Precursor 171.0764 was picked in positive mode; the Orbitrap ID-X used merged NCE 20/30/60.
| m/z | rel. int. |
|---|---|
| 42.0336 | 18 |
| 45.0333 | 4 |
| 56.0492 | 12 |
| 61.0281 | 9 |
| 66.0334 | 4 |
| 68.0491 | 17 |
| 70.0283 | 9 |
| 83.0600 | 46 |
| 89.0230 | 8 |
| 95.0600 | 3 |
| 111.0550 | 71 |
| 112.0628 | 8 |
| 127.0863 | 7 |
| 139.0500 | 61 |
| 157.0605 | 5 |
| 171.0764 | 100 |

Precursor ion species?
[M+H]+
Predicted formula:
C7H10N2O3
Functional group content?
carboxylic acid; methoxy; pyrazole
Canonical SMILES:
C(OC)(C(=O)O)c1cnn(C)c1
